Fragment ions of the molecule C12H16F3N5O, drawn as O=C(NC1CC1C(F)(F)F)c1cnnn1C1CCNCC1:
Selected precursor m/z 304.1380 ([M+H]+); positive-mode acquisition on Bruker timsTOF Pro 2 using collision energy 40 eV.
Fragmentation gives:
low, 0-5%:
94.065; 106.047 [C4H6F2N+]; 109.026 [C4H4F3+]; 123.055; 151.088
mid, 5-30%:
82.066 [C5H8N+]; 95.060; 96.019 [C3H2N3O+]
high, 30-100%:
84.081 [C5H10N+]
Collision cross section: 175.9
